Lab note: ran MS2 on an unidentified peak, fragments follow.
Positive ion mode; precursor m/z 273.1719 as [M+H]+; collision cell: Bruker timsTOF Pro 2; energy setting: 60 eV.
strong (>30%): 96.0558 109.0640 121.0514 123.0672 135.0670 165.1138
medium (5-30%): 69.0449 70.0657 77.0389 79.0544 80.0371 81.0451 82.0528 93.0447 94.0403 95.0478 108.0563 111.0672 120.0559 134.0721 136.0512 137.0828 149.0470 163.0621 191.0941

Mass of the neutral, [M+H]+ basis: 273.1719 - 1.0073 = 272.1646 Da
Of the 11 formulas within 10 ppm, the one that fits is C15H20N4O (+3.4 ppm, RDBE 8).
Going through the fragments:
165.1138 C8H13N4+, loss of C7H8O
163.0621 C7H7N4O+, loss of C8H14
135.0670 C6H7N4+, loss of C9H14O
123.0672 C5H7N4+, loss of C10H14O
121.0514 C5H5N4+, loss of C10H16O
109.0640 C7H9O+, loss of C8H12N4
96.0558 C4H6N3+, loss of C11H15NO
Substructures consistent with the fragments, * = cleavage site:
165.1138 *Nc1cncnc1N1CCCC1
109.0640 *C(=O)CCCCC#C
96.0558 *Nc1cncnc1*
Answer: C15H20N4O, C#CCCCCC(=O)Nc1cncnc1N1CCCC1
